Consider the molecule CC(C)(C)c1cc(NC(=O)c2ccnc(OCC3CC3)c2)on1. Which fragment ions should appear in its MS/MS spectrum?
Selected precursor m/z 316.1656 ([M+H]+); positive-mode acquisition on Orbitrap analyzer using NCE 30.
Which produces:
intense [30-100%]: 55.0542 [C4H7+] / 139.0503 [C6H7N2O2+] / 262.1187 [C13H16N3O3+]
moderate [5-30%]: 57.0699 [C4H9+] / 121.0397 [C6H5N2O+] / 122.0238 [C6H4NO2+] / 140.0343 / 179.0454
